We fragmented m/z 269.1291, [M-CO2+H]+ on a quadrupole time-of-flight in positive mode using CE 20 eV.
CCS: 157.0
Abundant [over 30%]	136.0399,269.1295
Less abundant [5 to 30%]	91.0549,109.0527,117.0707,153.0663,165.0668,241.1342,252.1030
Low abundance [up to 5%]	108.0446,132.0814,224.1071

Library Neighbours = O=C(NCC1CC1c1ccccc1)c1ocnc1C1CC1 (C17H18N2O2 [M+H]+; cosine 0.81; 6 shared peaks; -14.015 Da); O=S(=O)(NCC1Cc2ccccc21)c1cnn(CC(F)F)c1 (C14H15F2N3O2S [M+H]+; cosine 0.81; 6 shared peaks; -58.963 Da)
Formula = C17H16N2O4
Groups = amide, nitro, benzene ring
Smiles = O=C(CCc1cccc([N+](=O)[O-])c1)N1CCOc2ccccc21
